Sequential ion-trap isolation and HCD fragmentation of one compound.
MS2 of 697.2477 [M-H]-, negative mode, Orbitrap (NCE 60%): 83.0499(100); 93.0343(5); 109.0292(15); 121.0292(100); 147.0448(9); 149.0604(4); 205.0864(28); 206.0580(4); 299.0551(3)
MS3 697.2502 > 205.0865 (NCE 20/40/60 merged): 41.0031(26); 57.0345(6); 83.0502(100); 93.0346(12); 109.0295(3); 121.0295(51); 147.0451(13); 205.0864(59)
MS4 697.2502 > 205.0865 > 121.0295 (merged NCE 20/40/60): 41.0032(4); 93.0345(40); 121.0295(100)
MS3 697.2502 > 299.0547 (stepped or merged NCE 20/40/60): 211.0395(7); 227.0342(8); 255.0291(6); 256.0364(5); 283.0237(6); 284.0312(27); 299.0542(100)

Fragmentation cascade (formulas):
C36H41O14- -(C24H28O11)-> C12H13O3- -(C5H8O)-> C7H5O2-
C36H41O14- -(C20H30O8)-> C16H11O6-
Question: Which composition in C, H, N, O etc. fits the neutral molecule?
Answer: C36H42O14
Question: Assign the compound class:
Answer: Linear diarylheptanoids
Question: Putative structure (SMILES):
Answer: COc1ccc(C=CC(=O)OCC2OC(OC(CCc3ccc(O)c(O)c3)CC(=O)CCc3ccc(O)c(O)c3)C(O)C(O)C2O)cc1OC
